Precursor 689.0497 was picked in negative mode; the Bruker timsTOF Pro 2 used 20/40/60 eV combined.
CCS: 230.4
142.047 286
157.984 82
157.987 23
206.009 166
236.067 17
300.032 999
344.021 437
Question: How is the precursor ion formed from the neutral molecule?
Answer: [2M-H]-
Question: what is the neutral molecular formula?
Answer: C14H10F3NO4S
Question: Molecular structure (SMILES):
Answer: CN(c1ccc(F)c(F)c1)S(=O)(=O)c1ccc(F)c(C(=O)O)c1
